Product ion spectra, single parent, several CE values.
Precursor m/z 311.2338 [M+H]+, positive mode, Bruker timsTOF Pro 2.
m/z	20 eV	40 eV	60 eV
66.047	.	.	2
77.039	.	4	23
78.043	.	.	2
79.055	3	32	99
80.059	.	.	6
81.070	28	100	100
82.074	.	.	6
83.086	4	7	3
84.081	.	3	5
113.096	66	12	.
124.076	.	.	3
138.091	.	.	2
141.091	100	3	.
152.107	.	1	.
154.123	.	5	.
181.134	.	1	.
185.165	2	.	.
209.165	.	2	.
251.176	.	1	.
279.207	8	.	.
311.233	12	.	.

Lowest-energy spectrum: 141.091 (C8H13O2+) on top. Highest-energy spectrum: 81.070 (C6H9+) on top.
Question: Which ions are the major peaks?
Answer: 141.091 C8H13O2+; 113.096 C7H13O+; 81.070 C6H9+; 79.055 C6H7+; 77.039 C6H5+
Question: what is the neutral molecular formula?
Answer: C17H30N2O3
Question: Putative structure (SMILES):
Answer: COCCC1(C(=O)N2CCCN(C(=O)C(C)C)CC2)CCC1
